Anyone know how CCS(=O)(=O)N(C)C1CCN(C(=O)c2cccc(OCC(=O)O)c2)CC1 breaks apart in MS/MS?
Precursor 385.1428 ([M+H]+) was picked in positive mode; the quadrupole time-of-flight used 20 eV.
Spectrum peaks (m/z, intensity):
**dominant, >30%** 385.1425, 262.1078, 179.0343
**intermediate, 5-30%** 165.0551, 220.0606
